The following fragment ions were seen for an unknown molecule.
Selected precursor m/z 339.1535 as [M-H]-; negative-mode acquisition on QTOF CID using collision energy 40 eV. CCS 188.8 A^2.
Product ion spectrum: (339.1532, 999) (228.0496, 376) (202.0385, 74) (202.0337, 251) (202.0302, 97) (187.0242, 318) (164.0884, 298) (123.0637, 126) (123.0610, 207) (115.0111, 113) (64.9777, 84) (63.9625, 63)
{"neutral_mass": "340.1621", "formula": "C17H25FN2O2S", "smiles": "C1CC(NS(=O)(=O)c2cc(C)c(F)c(C)c2)CCN1CC1CC1"}
